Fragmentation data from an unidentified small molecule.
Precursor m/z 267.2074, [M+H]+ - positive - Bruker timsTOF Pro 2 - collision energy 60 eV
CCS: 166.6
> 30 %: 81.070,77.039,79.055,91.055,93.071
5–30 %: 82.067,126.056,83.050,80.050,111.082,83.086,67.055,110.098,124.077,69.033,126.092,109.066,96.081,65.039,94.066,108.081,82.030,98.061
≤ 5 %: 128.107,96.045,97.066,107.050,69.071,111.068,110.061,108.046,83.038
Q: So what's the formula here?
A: C15H26N2O2
Q: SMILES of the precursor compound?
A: C(CC)(CC1CC1)NC(=O)N1CCC2(CCOC2)C1
